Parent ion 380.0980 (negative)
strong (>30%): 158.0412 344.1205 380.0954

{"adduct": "[M+Cl]-", "neutral_mass": "345.1289", "formula": "C18H17F2N3O2", "fragments": "344.1205 C18H16F2N3O2-", "neutral_losses": "ClH (hydrogen chloride) to 344.1205", "smiles": "CCn1cc(NC(=O)Nc2ccc(OC(F)F)cc2)c2ccccc21", "instrument": "Orbitrap ID-X", "collision_energy": "15% (normalized)"}
